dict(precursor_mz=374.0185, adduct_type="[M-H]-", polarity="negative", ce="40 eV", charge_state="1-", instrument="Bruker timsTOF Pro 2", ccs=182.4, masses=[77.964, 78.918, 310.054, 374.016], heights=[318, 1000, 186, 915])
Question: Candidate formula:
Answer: C13H18BrN3O3S
Question: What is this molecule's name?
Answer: 3-[3-(aminomethyl)pyrrolidine-1-carbonyl]-5-bromo-2-methylbenzene-1-sulfonamide
Question: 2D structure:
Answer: S(N)(=O)(=O)c1cc(Br)cc(C(=O)N2CCC(CN)C2)c1C
